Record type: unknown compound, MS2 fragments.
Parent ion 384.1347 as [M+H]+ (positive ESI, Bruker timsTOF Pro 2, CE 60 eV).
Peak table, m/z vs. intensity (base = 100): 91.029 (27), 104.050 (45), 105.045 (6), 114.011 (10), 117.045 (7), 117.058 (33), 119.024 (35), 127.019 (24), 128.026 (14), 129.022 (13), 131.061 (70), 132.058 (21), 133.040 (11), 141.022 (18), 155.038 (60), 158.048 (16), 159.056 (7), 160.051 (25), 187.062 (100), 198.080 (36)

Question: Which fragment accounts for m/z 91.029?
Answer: C5H3N2+
Question: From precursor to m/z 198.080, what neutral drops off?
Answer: C9H6N4O
Question: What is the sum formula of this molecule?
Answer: C18H18ClN7O
Question: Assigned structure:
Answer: O=C(Nc1cccnc1-n1cccn1)N1CCN(c2ccncc2Cl)CC1
